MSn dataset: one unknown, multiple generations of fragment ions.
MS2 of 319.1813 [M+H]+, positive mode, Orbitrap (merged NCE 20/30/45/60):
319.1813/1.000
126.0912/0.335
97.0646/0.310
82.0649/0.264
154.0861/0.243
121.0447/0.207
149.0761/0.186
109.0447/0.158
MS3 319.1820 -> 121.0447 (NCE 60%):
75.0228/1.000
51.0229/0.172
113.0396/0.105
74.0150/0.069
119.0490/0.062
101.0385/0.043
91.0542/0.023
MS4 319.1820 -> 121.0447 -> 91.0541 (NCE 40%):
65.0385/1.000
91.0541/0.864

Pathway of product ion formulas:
C18H24FN2O2+ -(C10H18N2O2)-> C8H6F+
1. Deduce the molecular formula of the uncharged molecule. C18H23FN2O2
2. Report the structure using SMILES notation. O=C(NCC1(c2ccc(F)cc2)CC1)C12CNCC1CCOC2
